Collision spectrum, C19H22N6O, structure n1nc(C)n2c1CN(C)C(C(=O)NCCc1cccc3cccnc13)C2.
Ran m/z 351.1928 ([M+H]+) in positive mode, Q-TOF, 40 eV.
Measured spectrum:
   Ion m/z        int      label
    82.065          5     C5H8N+
   110.072         11    C5H8N3+
   123.092          5   C7H11N2+
   125.083          4    C5H9N4+
   134.072          4    C7H8N3+
   151.098        100   C7H11N4+
   156.082         95   C11H10N+
   169.109          3
   179.093         10  C8H11N4O+
   199.088          3 C12H11N2O+
   227.118          3 C14H15N2O+
   351.194          6 C19H23N6O+
CCS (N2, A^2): 177.1
